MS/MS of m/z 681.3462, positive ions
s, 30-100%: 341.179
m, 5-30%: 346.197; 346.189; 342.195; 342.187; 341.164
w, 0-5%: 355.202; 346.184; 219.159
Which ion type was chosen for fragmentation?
[2M+H]+
What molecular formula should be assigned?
C19H21FN4O
Structure, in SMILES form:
CN1CCN(C(=O)c2ccc(N3CCCC3)nc2)c2cc(F)ccc21
Instrument:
Bruker timsTOF Pro 2
CE:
20 eV
Collision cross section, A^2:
259.1
